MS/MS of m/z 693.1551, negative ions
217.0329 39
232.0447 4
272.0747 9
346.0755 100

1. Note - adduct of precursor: [2M-H]-
2. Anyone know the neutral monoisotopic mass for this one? 347.0827
3. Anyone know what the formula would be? C17H17NO5S
4. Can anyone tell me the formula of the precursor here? C34H33N2O10S2-
5. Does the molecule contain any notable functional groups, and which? carboxylic acid; sulfonamide; benzene ring
6. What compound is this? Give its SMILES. O=C(O)C1(NS(=O)(=O)c2ccccc2-c2ccccc2)CCOC1
7. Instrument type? Bruker timsTOF Pro 2
8. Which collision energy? 40 eV
9. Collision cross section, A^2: 243.7
